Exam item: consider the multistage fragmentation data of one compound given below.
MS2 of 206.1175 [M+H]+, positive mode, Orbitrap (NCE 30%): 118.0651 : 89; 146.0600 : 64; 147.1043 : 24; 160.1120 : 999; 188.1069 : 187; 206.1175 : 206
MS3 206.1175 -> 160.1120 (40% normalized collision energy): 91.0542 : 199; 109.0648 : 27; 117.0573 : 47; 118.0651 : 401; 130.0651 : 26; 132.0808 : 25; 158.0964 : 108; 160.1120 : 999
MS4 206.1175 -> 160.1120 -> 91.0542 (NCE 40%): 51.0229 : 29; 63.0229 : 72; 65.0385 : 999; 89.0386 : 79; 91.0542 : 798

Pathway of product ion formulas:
C12H16NO2+ -(CH2O2)-> C11H14N+ -(C4H7N)-> C7H7+
Formula	C12H15NO2
Smiles	O=C(O)Cc1ccccc1N1CCCC1
